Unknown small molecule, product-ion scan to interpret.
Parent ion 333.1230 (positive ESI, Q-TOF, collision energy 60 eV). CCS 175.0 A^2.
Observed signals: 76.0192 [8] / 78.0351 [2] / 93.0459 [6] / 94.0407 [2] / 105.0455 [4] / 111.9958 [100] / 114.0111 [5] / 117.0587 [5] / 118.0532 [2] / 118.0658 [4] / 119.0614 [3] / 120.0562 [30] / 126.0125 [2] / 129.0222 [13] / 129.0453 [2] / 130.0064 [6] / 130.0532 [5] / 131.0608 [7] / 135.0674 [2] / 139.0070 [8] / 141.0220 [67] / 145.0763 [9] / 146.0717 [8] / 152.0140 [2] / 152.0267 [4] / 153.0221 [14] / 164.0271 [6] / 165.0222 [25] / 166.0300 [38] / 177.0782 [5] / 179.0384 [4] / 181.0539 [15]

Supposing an [M+H]+ ion, M works out to 333.1230 - 1.0073 = 332.1157 Da.
Formula: C15H17ClN6O, +1.5 ppm, RDBE 10 (one of 76 candidates at 10 ppm).
Fragment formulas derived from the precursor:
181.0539 C9H10ClN2+, loss of C6H8N4O
165.0222 C8H6ClN2+, loss of C7H12N4O
153.0221 C7H6ClN2+, loss of C8H12N4O
145.0763 C9H9N2+, loss of C6H9ClN4O
141.0220 C6H6ClN2+, loss of C9H12N4O
129.0222 C5H6ClN2+, loss of C10H12N4O
120.0562 C6H6N3+, loss of C9H12ClN3O
111.9958 C5H3ClN+, loss of C10H15N5O
76.0192 C5H2N+, loss of C10H16ClN5O
Fragment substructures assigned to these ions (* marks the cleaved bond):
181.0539 *C1CCN(c2ncccc2Cl)C1
165.0222 *CCN(C*)c1ncccc1Cl
145.0763 *c1cccnc1N1CCC(*)C1
129.0222 *N(*)c1ncccc1Cl
Spectrum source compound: c1ccc(Cl)c(N2CCC(Nc3ccc(C(=O)NC)nn3)C2)n1, C15H17ClN6O.
